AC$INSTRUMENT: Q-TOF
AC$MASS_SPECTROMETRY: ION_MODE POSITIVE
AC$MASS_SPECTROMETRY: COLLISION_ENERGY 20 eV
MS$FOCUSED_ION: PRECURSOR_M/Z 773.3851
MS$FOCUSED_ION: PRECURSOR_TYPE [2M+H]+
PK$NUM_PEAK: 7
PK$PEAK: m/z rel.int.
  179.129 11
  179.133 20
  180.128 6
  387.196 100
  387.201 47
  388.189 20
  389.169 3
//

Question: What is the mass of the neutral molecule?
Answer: 386.1889
Question: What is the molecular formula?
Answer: C19H26N6OS
Question: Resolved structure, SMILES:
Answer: CCC1CCc2nc(NC(=O)NC3CCN(c4cccnn4)CC3)sc2C1
